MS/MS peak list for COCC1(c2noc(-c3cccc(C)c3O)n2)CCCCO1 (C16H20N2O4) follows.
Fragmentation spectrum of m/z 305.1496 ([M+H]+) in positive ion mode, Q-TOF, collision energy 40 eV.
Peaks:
0-5%: m/z 67.055 [C5H7+] 85.077 94.066 107.050 [C7H7O+] 126.092
5-30%: m/z 69.071 [C5H9+] 77.039 [C6H5+] 79.055 [C6H7+] 115.087 129.092 [C7H13O2+] 135.044 171.113 [C8H15N2O2+]
30-100%: m/z 97.066 [C6H9O+]
CCS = 169.8
